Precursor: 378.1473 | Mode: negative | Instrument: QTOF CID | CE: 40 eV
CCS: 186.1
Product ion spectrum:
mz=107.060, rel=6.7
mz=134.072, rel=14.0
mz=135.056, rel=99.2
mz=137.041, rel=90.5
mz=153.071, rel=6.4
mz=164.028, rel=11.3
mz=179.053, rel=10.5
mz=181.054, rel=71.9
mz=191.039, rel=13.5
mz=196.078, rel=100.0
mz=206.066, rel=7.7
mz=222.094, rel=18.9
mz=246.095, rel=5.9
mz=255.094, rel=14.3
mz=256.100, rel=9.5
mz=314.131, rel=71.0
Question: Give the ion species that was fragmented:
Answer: [M+HCOO]-
Question: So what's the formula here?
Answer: C17H20FN3O3
Question: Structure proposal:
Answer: COc1ccc(CCC(=O)NC2CC(O)C2n2cccn2)cc1F
